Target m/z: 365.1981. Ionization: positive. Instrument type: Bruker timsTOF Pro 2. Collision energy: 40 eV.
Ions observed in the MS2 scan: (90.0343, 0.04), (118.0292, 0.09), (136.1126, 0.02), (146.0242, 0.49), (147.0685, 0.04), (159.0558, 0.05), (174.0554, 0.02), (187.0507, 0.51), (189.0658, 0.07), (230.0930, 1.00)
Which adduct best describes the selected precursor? [M+H]+. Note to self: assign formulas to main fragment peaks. 230.0930 C12H12N3O2+; 187.0507 C10H7N2O2+; 118.0292 C7H4NO+. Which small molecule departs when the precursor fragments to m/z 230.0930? C9H13N. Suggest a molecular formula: C21H24N4O2. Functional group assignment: amide; aniline nitrogen; benzene ring. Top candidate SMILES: Cc1nnc(-c2cccc(C(=O)NCCN(CC)c3ccccc3C)c2)o1.
